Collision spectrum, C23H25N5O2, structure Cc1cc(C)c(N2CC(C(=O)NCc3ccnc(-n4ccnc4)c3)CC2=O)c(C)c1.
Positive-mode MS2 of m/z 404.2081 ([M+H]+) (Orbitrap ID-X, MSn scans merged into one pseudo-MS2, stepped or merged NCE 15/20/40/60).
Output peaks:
74.0961 3
91.0542 13
95.0491 3
104.0620 2
117.0699 2
119.0855 16
131.0603 3
148.1119 100
158.0712 5
159.0790 14
175.0979 3
202.1225 3
229.1084 27
257.1032 4
404.2079 48
